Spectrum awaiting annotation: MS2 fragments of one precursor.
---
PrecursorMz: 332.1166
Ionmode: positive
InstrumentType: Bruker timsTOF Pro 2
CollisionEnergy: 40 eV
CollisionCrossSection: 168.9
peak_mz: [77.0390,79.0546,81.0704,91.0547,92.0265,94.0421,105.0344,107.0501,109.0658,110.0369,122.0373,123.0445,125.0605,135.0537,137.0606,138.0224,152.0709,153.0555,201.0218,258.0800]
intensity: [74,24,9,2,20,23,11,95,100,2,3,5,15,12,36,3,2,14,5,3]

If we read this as [M+H]+, the neutral should be 332.1166 - 1.0073 = 331.1093 Da.
formula_candidates=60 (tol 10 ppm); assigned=C14H21NO6S; error=+1.1 ppm; rdbe=5
My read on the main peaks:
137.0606 C8H9O2+, loss of C6H13NO4S
125.0605 C7H9O2+, loss of C7H13NO4S
109.0658 C7H9O+, loss of C7H13NO5S
107.0501 C7H7O+, loss of C7H15NO5S
105.0344 C7H5O+, loss of C7H17NO5S
94.0421 C6H6O+, loss of C8H16NO5S
92.0265 C6H4O+, loss of C8H18NO5S
79.0546 C6H7+, loss of C8H15NO6S
77.0390 C6H5+, loss of C8H17NO6S; phenyl
Product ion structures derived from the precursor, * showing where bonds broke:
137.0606 *c1cc(OC)ccc1OC
Structure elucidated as CCOC(=O)C(C)N(C)S(=O)(=O)c1cc(OC)ccc1OC; its formula is C14H21NO6S.
